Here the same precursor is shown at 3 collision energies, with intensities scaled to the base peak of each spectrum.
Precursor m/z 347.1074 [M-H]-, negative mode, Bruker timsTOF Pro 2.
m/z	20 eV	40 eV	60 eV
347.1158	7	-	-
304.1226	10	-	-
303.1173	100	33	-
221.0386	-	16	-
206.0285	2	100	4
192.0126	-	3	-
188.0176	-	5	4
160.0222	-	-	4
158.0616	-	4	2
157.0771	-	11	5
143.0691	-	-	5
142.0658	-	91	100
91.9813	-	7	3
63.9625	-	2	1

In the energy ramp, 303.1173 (C16H19N2O2S-) starts as the base peak and 142.0658 (C10H8N-) ends as it.
Formula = C17H20N2O4S
Name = 2-ethyl-1-[(6-methylquinolin-5-yl)sulfonyl]pyrrolidine-3-carboxylic acid
Smiles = CCC1C(C(=O)O)CCN1S(=O)(=O)c1c(C)ccc2ncccc12
